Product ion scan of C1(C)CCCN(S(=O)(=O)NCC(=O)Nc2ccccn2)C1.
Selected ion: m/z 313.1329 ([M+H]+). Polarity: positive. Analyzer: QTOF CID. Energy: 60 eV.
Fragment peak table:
5–30 %:
95.061, 100.113, 105.045, 107.061
> 30 %:
78.034, 93.045, 121.040, 157.007
